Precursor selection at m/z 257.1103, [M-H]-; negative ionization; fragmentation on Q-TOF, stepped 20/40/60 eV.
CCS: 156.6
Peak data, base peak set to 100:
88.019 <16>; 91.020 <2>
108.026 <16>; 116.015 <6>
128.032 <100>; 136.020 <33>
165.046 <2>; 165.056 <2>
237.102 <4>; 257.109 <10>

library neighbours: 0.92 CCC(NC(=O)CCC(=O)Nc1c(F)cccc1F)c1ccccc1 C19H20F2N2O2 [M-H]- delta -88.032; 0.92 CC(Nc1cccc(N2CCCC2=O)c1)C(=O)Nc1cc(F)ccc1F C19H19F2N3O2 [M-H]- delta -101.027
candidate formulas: C12H16F2N2O2 (-1.6 ppm), C7H17ClF2N6 (+1.7 ppm), C7H19FN4O3S (+5.4 ppm), C10H21F2O3P (-8.0 ppm); 15 CHNOPSFCl formulas within 10 ppm
formula: C12H16F2N2O2
neutral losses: FH (hydrogen fluoride) to 237.102
smiles: CC(C)(CO)NCC(=O)Nc1ccc(F)cc1F
name: N-(2,4-difluorophenyl)-2-[(1-hydroxy-2-methylpropan-2-yl)amino]acetamide
